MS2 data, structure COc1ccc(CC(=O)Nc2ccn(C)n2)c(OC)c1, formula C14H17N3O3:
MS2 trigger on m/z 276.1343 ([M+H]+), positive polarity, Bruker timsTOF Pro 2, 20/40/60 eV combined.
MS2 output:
**s (above 30% of base peak)** 98.072 121.066 151.076
**m (5-30%)** 77.039 78.046 91.055 276.135
**w (below 5%)** 65.039 81.045 106.042 244.108
